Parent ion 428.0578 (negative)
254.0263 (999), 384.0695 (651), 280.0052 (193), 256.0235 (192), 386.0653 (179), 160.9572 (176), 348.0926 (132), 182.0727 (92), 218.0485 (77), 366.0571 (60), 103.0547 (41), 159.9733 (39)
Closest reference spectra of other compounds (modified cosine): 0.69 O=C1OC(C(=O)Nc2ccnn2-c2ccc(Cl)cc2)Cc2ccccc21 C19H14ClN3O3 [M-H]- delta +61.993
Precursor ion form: [M-H]-
Formula: C21H17Cl2N3O3
RDBE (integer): 14
Best-matching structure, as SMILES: Cc1nn(-c2ccc(Cl)c(Cl)c2)c(NC(=O)C2Cc3ccccc3C(=O)O2)c1C
Identify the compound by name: N-[1-(3,4-dichlorophenyl)-3,4-dimethyl-1H-pyrazol-5-yl]-1-oxo-3,4-dihydro-1H-2-benzopyran-3-carboxamide
MS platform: Bruker timsTOF Pro 2
CE: 40 eV
CCS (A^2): 198.1
